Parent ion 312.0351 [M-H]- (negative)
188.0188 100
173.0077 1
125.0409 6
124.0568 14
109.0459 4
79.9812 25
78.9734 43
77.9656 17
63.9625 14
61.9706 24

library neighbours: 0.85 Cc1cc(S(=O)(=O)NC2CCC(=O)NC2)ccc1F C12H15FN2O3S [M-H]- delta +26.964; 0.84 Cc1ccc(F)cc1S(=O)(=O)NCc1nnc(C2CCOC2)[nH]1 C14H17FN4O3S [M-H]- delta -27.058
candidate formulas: C8H11Cl2F2N7 (+0.9 ppm), C13H12FNO5S (+1.1 ppm), C10H13F2NO6S (-2.5 ppm), C15H14Cl2FNO (-4.1 ppm); 30 CHNOPSFCl formulas within 5 ppm
formula: C13H12FNO5S
smiles: Cc1cc(F)ccc1S(=O)(=O)NCc1ccc(C(=O)O)o1
instrument: Orbitrap ID-X, MSn scans merged into one pseudo-MS2
collision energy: stepped or merged NCE 20/30/40/60
